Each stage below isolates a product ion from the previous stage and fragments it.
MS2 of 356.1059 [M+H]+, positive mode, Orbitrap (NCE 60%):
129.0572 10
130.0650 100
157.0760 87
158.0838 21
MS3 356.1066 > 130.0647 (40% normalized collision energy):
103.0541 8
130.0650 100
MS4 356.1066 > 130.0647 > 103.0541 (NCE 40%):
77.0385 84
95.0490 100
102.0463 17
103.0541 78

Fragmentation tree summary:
C18H18N3O3S+ -(C9H10N2O3S)-> C9H8N+ -(CHN)-> C8H7+
So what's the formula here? C18H17N3O3S
Predicted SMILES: CNC(=O)c1ccc(S(=O)(=O)N(C)c2cccc3cccnc23)cc1
